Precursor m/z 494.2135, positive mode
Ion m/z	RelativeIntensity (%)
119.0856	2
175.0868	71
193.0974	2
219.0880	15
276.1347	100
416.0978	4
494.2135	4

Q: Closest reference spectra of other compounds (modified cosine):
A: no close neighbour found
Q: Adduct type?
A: [M+H]+
Q: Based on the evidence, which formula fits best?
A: C24H27N7O5
Q: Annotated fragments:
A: 276.1347 C14H18N3O3+, 219.0880 C10H11N4O2+, 175.0868 C10H11N2O+
Q: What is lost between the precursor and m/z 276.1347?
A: C10H10N4O2
Q: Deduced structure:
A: COCCNc1cc(NC(=O)N2CCCc3cc(CN4CCOCC4=O)c(C=O)nc32)ncc1C#N
Q: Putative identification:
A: FGFR4-IN-1
Q: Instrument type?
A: Orbitrap ID-X
Q: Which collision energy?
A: 20% (normalized)
